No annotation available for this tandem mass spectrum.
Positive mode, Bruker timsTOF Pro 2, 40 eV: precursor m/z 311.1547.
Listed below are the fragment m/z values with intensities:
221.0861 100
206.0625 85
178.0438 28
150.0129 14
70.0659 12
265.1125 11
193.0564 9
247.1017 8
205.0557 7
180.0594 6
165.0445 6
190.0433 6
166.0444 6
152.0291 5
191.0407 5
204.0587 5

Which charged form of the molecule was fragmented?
[M+H]+
Which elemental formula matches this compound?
C14H22N4O2S
Which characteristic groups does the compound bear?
alcohol; tertiary amine; aniline nitrogen; nitrile; piperazine
What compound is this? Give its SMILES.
CCOCC(O)CN1CCN(c2snc(C)c2C#N)CC1
Which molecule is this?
5-[4-(3-ethoxy-2-hydroxypropyl)piperazin-1-yl]-3-methyl-1,2-thiazole-4-carbonitrile
